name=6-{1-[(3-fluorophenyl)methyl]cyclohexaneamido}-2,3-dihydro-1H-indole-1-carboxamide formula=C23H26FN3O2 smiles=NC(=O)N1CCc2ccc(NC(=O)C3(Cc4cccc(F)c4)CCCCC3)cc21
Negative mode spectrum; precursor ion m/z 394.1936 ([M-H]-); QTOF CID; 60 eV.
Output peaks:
133.077 100 C8H9N2-
241.135 41 C15H17N2O-
131.062 38 C8H7N2-
159.056 9 C9H7N2O-
351.187 9 C22H24FN2O-
130.054 8 C8H6N2-
109.046 8 C7H6F-
157.040 6 C9H5N2O-
CCS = 209.1
